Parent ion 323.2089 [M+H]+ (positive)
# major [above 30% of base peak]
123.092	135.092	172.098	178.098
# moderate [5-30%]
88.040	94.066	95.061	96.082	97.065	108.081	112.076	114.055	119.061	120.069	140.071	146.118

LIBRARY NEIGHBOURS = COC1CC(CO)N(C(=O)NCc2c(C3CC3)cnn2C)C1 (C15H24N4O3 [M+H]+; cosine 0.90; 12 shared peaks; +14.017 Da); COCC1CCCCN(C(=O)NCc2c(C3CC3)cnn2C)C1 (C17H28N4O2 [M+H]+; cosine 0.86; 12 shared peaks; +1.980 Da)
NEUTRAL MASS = 322.2005
CANDIDATE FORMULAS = C13H27FN4O4 (0.0 ppm), C9H26N10OS (+1.4 ppm), C16H26N4O3 (+3.5 ppm), C16H34O2S2 (+5.0 ppm), C9H23FN10O2 (+8.3 ppm); 18 CHNOPSFCl formulas within 10 ppm
FORMULA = C16H26N4O3
SMILES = COC1CN(C(=O)NCc2c(C3CC3)cnn2C)C(C)(CO)C1
INSTRUMENT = Bruker timsTOF Pro 2
COLLISION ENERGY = 40 eV
CCS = 177.3
